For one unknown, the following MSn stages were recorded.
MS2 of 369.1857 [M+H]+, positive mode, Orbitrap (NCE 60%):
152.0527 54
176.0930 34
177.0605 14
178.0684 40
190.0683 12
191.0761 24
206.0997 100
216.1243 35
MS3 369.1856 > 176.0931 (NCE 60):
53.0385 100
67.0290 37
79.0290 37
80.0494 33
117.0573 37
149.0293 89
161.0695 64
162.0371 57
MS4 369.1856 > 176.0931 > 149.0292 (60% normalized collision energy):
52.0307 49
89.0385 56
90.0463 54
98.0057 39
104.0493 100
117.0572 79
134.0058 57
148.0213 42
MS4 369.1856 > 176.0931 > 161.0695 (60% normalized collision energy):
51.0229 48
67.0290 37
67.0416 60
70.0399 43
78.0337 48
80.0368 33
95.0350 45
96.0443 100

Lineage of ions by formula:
C19H25N6S+ -(C11H15NS)-> C8H10N5+ -(CH3)-> C7H7N5+
{"formula": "C19H24N6S", "smiles": "CCc1cc(N2CCCC(c3nc4c(s3)CCCC4)C2)n2ncnc2n1"}
